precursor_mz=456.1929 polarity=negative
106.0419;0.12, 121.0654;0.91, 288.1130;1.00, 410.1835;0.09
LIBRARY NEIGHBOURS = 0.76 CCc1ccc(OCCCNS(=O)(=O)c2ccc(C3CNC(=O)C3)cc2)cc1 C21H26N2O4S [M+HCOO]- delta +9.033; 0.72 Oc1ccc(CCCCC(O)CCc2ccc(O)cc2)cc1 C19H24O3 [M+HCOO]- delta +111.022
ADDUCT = [M+HCOO]-
CANDIDATE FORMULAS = C26H25N3O2 (0.0 ppm), C16H31FN3O6P (+3.0 ppm), C19H22FN9O (+3.8 ppm); 49 CHNOPSFCl formulas within 5 ppm
FORMULA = C26H25N3O2
CLASS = Organoheterocyclic compounds > Quinolines and derivatives > Aminoquinolines and derivatives
SMILES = CCc1ccc(OCc2ccccc2C(=O)Nc2ccc3nc(C)cc(N)c3c2)cc1
INSTRUMENT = Orbitrap ID-X
COLLISION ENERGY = NCE 15/20/60 merged
